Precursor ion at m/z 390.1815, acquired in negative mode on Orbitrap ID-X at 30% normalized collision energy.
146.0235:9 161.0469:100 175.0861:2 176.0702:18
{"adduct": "[M-H]-", "candidate_formulas": "C18H26ClN7O (+0.1 ppm), C16H22FN9O2 (+1.9 ppm), C23H25N3O3 (-2.1 ppm), C13H26ClF4N7 (+3.4 ppm); 37 CHNOPSFCl formulas within 5 ppm", "formula": "C23H25N3O3", "smiles": "CCC1=Nc2ccccc2N=C(NC(=O)C2CC2)C1c1ccc(OC)c(OC)c1", "name": "N-[3-(3,4-dimethoxyphenyl)-4-ethyl-3H-1,5-benzodiazepin-2-yl]cyclopropanecarboxamide"}
